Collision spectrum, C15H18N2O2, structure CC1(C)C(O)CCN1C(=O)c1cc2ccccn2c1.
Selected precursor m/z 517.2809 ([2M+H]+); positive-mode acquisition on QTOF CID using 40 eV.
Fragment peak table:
|| mass || Int. ||
|| 124.077 || 4 ||
|| 144.045 || 10 ||
|| 259.144 || 100 ||
Ion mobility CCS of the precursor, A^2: 224.6
